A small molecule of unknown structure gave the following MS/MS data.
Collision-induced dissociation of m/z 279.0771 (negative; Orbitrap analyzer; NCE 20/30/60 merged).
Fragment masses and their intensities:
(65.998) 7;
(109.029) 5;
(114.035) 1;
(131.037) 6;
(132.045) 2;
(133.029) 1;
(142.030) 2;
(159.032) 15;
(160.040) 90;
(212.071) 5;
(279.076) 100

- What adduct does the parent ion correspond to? [M-H]-
- What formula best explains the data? C16H12N2O3
- Please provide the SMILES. N#CC(=Cc1ccc(O)c(O)c1)C(=O)Nc1ccccc1
